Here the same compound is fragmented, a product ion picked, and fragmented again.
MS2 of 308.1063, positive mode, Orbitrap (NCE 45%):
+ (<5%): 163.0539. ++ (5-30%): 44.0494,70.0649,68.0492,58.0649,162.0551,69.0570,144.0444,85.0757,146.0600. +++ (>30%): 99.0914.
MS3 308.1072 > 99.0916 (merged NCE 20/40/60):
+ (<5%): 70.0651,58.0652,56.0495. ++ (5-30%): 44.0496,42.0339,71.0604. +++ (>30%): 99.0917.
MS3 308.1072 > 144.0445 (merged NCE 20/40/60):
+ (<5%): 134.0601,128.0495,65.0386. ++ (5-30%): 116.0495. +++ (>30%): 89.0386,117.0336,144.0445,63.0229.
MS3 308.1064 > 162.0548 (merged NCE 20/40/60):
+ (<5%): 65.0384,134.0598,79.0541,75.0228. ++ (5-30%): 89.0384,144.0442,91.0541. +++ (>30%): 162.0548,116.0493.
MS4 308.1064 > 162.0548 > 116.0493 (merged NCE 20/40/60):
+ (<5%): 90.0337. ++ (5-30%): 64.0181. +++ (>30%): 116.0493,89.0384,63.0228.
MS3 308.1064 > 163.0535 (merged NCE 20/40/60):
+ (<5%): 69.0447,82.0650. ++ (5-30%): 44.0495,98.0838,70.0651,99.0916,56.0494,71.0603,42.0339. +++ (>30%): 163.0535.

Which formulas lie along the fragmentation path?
C14H18N3O3S+ -(C9H7NO3S)-> C5H11N2+
C14H18N3O3S+ -(C5H12N2O2S)-> C9H6NO+
C14H18N3O3S+ -(C9H7NO)-> C5H11N2O2S+
Adduct	[M+H]+
Formula	C14H17N3O3S
Class	Organoheterocyclic compounds > Isoquinolines and derivatives > Isoquinolones and derivatives
Name	Hydroxyfasudil
Smiles	O=c1[nH]ccc2c(S(=O)(=O)N3CCCNCC3)cccc12
